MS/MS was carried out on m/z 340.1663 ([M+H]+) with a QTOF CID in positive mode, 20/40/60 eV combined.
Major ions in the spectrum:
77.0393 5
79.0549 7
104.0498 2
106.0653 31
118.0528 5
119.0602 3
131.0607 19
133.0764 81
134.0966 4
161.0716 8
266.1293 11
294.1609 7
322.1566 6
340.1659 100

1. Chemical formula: C19H21N3O3
2. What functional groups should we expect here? carboxylic acid, amide, benzene ring, pyrimidine
3. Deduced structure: CC(Cc1ccc(NC(=O)C2CCc3ncncc3C2)cc1)C(=O)O
